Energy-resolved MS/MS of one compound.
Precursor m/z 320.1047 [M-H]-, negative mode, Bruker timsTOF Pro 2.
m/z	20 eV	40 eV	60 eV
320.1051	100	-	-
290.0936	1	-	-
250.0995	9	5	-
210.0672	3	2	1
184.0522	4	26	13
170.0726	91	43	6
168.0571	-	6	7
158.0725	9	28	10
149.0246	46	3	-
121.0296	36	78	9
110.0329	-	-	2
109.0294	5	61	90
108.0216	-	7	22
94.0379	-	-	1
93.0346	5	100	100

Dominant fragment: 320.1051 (C18H14N3O3-) at low energy, 93.0346 (C6H5O-) at high energy.
Q: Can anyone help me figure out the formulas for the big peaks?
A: 184.0522 C10H6N3O-, 170.0726 C10H8N3-, 158.0725 C9H8N3-, 149.0246 C8H5O3-, 121.0296 C7H5O2-, 109.0294 C6H5O2-, 108.0216 C4H2N3O-, 93.0346 C6H5O-
Q: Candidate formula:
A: C18H15N3O3
Q: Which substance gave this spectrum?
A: N-(3-phenyl-1H-pyrazol-5-yl)-2,3-dihydro-1,4-benzodioxine-2-carboxamide
Q: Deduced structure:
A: O=C(Nc1cc(-c2ccccc2)n[nH]1)C1COc2ccccc2O1
